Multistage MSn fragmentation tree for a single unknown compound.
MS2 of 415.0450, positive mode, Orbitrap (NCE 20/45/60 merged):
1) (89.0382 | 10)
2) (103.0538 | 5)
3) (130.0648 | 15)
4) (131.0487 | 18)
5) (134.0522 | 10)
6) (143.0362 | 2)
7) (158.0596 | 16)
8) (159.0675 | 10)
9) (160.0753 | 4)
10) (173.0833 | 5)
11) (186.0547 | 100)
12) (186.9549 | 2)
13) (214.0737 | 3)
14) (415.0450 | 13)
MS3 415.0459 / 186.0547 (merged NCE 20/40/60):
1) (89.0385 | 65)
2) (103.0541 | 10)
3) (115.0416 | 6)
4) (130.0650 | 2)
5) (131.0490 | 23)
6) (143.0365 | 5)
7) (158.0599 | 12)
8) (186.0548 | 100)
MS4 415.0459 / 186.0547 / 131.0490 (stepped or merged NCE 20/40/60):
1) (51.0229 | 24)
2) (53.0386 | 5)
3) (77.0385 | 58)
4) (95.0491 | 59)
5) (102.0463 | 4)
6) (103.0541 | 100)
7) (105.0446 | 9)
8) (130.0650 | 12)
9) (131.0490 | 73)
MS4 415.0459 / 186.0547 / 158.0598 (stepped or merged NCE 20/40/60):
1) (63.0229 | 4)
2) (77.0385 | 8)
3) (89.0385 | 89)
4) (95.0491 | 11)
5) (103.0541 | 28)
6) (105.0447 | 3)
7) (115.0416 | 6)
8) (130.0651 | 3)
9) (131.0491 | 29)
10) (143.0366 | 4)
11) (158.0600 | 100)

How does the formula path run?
C20H17BrFN2O2+, minus C9H9BrFN gives C11H8NO2+, minus C2HNO gives C9H7O+
C20H17BrFN2O2+, minus C9H9BrFN gives C11H8NO2+, minus CO gives C10H8NO+
So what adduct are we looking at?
[M+H]+
Proposed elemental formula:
C20H16BrFN2O2
Annotated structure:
Cn1cc(C(=O)NC2CC2c2ccc(Br)c(F)c2)c2ccccc2c1=O
Best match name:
N-[(1R,2S)-2-(4-bromo-3-fluorophenyl)cyclopropyl]-2-methyl-1-oxo-1,2-dihydroisoquinoline-4-carboxamide
